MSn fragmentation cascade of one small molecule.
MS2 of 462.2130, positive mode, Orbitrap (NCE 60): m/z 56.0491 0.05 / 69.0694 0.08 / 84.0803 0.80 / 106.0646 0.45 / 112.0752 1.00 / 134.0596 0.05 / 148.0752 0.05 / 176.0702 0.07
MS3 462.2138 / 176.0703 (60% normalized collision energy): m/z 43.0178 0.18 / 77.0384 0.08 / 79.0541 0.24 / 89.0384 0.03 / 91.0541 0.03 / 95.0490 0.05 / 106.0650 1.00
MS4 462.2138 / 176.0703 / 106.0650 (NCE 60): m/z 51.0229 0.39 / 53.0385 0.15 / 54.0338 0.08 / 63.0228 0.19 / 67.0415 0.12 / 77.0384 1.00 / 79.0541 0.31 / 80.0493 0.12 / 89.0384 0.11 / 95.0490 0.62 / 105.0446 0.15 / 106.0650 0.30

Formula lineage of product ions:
C25H28N5O4+, minus C15H18N4O2 gives C10H10NO2+, minus C3H2O2 gives C7H8N+
Q: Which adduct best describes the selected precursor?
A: [M+H]+
Q: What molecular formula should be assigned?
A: C25H27N5O4
Q: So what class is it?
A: Azoles / Oxadiazoles
Q: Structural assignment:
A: CC(=O)Nc1ccc(CC(=O)N2CCCC(c3nc(-c4ccc(NC(C)=O)cc4)no3)C2)cc1
Q: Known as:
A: N-[4-(5-{1-[2-(4-ACETAMIDOPHENYL)ACETYL]PIPERIDIN-3-YL}-1,2,4-OXADIAZOL-3-YL)PHENYL]ACETAMIDE
